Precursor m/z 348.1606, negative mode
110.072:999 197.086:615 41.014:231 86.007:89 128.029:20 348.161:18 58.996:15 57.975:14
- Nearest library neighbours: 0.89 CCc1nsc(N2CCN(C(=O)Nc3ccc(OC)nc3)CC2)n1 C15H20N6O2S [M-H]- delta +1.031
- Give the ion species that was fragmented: [M-H]-
- Determine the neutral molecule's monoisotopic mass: 349.1685
- Give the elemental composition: C15H23N7OS
- Anyone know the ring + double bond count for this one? 8
- Which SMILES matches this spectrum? CCc1nsc(N2CCN(C(=O)Nc3cn(C)nc3CC)CC2)n1
- Instrument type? Orbitrap ID-X, MSn scans merged into one pseudo-MS2
- Energy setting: stepped or merged NCE 20/30/40/60
